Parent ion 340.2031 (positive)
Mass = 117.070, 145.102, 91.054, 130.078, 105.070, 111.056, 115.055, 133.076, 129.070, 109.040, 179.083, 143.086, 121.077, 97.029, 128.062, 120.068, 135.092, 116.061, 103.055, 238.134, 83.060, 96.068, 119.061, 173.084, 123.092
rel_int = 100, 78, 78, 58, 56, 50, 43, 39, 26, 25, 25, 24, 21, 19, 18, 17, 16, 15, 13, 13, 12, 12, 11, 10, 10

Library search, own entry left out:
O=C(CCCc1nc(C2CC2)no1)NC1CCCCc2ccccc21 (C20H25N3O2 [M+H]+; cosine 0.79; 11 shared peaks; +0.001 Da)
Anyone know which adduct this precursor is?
[M+H]+
Monoisotopic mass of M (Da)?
339.1947
Possible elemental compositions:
C20H25N3O2 (+3.4 ppm), C15H26ClN7 (+5.9 ppm), C14H30FN3O3S (-9.9 ppm); 28 CHNOPSFCl formulas within 10 ppm
Elemental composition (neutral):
C20H25N3O2
Suggested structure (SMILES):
CC1(C)CN(C(=O)C2CCOC2c2nccn2C)Cc2ccccc21
Instrument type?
Bruker timsTOF Pro 2
Energy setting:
60 eV
CCS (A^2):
182.7
